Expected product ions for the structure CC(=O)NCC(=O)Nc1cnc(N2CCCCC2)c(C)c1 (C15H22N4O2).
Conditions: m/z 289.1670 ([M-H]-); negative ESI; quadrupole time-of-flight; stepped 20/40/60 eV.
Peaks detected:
tall, > 30 % | 190.135 [C11H16N3-],247.157 [C13H19N4O-],289.168 [C15H21N4O2-]
medium, 5–30 % | 98.024 [C4H4NO2-],147.080,148.052 [C7H6N3O-]
CCS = 180.8
